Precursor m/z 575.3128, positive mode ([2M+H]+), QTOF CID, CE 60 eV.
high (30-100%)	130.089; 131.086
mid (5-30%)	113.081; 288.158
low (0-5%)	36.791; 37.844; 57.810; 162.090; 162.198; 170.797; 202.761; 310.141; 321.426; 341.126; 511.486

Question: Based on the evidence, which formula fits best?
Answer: C17H21NO3
Question: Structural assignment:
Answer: O=C(O)C1CCCN(C(=O)C2CCCc3ccccc32)C1
